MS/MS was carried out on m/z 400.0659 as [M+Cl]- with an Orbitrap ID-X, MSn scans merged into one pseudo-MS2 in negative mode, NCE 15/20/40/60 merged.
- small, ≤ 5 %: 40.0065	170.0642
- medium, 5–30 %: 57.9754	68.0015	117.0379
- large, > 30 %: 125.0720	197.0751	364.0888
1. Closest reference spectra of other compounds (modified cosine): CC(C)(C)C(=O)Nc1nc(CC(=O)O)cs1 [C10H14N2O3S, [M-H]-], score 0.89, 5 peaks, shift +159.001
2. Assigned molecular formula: C17H20ClN3O2S
3. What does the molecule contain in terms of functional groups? amide; benzene ring; thiazole; aryl chloride
4. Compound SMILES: Cc1ccc(NC(=O)Cc2csc(NC(=O)C(C)(C)C)n2)cc1Cl
